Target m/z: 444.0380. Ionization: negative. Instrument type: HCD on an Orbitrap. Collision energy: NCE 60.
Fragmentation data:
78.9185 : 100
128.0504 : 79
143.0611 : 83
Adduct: [M-H]-
Formula: C20H20BrN3O2S
Fragments: 128.0504 C9H6N-; 78.9185 Br-
Class: Organoheterocyclic compounds / Isoquinolines and derivatives
Smiles: O=S(=O)(NCCNCC=Cc1ccc(Br)cc1)c1cccc2cnccc12
Name: h-89
